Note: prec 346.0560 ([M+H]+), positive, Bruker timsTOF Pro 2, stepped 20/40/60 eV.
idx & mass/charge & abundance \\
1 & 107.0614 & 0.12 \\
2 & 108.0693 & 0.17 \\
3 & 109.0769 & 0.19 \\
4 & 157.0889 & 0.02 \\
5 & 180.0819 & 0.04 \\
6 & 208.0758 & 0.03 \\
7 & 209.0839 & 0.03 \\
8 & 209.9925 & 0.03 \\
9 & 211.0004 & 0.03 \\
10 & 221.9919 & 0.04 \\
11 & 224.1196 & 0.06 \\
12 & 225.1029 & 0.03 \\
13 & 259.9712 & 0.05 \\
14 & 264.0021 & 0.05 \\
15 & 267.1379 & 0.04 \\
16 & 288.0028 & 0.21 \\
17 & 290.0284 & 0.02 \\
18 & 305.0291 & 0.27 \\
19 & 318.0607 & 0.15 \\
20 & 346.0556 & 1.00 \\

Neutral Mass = 345.0477
Formula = C16H16BrN3O
Groups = amide, benzene ring, pyrimidine, aryl bromide
Smiles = Cc1cc(C(=O)N2CCCc3cc(Br)ccc32)nc(C)n1
Name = 6-bromo-1-(2,6-dimethylpyrimidine-4-carbonyl)-1,2,3,4-tetrahydroquinoline
